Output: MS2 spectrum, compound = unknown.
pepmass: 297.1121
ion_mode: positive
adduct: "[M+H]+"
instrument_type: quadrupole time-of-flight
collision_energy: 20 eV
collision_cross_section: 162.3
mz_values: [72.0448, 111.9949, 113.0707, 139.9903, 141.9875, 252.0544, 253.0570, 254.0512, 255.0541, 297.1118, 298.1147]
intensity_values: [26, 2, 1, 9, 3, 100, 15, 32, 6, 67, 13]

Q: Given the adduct [M+H]+, what is the neutral mass? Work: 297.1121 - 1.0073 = 296.1048 Da.
Elemental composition C13H17ClN4O2 (+2.8 ppm, RDBE 7), picked from 41 formulas within 10 ppm.
Product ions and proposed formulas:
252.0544 C11H11ClN3O2+, loss of dimethylamine or ethylamine (C2H7N)
139.9903 C6H3ClNO+, loss of C7H15N3O
72.0448 C3H6NO+, loss of C10H12ClN3O
These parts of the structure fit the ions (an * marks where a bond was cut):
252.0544 *C(=O)N1CCN(C(=O)c2cc(Cl)ccn2)CC1
139.9903 *C(=O)c1cc(Cl)ccn1
72.0448 *C(=O)N(C)C
Spectrum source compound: CN(C)C(=O)N1CCN(C(=O)c2cc(Cl)ccn2)CC1, C13H17ClN4O2.
